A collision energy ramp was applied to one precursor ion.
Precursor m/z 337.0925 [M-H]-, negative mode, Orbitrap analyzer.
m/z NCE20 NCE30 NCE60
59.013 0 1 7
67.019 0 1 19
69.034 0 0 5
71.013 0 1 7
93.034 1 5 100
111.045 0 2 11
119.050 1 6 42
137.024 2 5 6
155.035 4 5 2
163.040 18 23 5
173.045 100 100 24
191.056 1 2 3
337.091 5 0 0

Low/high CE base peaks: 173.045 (C7H9O5-) / 93.034 (C6H5O-).
Question: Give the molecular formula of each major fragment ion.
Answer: 173.045 C7H9O5-; 163.040 C9H7O3-; 119.050 C8H7O-; 111.045 C6H7O2-; 93.034 C6H5O-; 67.019 C4H3O-
Question: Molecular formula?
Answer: C16H18O8
Question: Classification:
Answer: Organic oxygen compounds > Organooxygen compounds > Alcohols and polyols
Question: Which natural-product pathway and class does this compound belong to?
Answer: Shikimates and Phenylpropanoids > Phenylpropanoids (C6-C3)
Question: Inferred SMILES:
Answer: O=C(C=Cc1ccc(O)cc1)OC1C(O)CC(O)(C(=O)O)CC1O
Question: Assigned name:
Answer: 4-p-Coumaroylquinic acid
Question: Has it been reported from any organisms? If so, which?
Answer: Malus pumila, Malus domestica, Vaccinium corymbosum
